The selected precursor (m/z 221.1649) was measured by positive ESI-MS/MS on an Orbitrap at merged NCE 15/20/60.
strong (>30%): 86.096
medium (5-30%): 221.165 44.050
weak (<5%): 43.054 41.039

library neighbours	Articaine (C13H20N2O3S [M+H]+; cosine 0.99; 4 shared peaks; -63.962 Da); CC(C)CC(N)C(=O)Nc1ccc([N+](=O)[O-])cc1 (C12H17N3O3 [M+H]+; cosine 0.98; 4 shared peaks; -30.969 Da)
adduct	[M+H]+
formula	C13H20N2O
groups	amide, secondary amine, benzene ring
smiles	CCCNC(C)C(=O)Nc1ccccc1C
name	prilocaine
